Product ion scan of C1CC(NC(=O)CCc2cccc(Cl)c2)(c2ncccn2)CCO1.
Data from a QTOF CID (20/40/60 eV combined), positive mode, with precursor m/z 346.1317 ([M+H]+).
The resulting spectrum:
133.076, 100 (C8H9N2+) / 163.087, 72 (C9H11N2O+) / 118.053, 30 (C7H6N2+) / 346.132, 17 (C18H21ClN3O2+) / 139.031, 10 (C8H8Cl+) / 135.092, 9 (C8H11N2+) / 103.055, 5 (C8H7+) / 180.114, 5 (C9H14N3O+) / 117.046, 4 / 145.077, 4 (C9H9N2+) / 132.068, 2 (C8H8N2+) / 125.016, 2 (C7H6Cl+) / 131.061, 2 (C8H7N2+) / 184.053, 2 (C9H11ClNO+) / 121.076, 2 (C7H9N2+)
